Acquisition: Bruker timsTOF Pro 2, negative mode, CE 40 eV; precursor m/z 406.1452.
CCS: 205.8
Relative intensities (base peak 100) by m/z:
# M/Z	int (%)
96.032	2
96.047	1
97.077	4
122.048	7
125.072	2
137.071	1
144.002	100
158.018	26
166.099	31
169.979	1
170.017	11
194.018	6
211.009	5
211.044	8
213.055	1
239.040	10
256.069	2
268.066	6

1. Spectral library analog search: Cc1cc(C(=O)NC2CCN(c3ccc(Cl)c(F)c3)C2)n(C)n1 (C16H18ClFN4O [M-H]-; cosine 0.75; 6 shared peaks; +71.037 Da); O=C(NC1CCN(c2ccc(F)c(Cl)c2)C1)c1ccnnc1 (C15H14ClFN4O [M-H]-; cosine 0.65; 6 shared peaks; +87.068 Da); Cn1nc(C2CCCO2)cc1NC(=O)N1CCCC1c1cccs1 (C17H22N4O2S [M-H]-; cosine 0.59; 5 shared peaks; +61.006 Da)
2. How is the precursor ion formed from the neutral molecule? [M-H]-
3. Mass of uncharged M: 407.1524
4. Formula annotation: C19H23ClFN5O2
5. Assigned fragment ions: 166.099 C8H12N3O-; 158.018 C7H6ClFN-; 144.002 C6H4ClFN-
6. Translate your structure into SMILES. Cc1noc(C2CCN(C(=O)NC3CCN(c4ccc(Cl)c(F)c4)C3)CC2)n1
